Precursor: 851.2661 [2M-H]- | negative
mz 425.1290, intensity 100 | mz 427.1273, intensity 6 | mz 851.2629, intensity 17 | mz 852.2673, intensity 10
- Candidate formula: C21H22N4O4S
- What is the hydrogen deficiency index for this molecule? 13
- MS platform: Bruker timsTOF Pro 2
- Energy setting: 20 eV
- CCS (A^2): 268.6
